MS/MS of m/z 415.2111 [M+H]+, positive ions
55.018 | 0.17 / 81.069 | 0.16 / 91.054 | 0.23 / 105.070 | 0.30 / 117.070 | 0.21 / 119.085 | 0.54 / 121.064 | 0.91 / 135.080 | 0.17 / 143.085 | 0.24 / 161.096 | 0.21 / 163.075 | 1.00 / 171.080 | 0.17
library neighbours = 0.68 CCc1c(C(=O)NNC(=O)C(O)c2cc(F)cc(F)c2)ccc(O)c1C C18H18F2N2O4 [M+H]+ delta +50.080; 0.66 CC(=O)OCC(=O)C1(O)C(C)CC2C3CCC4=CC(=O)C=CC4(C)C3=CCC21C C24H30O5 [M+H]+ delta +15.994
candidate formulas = C24H30O6 (-1.0 ppm), C17H35O9P (+4.7 ppm), C22H29F3O4 (+4.9 ppm); 51 CHNOPSFCl formulas within 5 ppm
formula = C24H30O6
groups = ester; lactone; ketone; methoxy; epoxide; steroid-type tetracycle
smiles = COC(=O)C1CC2=CC(=O)CCC2(C)C23OC2CC2(C)C(CCC24CCC(=O)O4)C13
name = Eplerenone
instrument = Orbitrap ID-X
collision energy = NCE 60
